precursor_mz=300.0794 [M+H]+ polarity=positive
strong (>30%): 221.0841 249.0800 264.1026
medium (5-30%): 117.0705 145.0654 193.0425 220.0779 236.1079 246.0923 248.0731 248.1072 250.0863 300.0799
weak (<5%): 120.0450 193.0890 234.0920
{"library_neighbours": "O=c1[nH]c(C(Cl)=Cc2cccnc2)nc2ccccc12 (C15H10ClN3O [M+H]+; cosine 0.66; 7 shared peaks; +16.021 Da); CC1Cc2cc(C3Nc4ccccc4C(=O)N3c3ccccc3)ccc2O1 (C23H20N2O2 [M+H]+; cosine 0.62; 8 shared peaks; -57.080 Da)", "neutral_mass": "299.0713", "formula": "C17H14ClNO2", "fragments": "264.1026 C17H14NO2+, 249.0800 C16H11NO2+, 236.1079 C16H14NO+, 221.0841 C15H11NO+, 145.0654 C10H9O+", "smiles": "Cc1cc(C=C(Cl)c2nc3ccccc3o2)cc(C)c1O", "name": "4-[2-(1,3-benzoxazol-2-yl)-2-chloroethenyl]-2,6-dimethylphenol", "instrument": "Bruker timsTOF Pro 2", "collision_energy": "40 eV", "ccs": "170.2"}
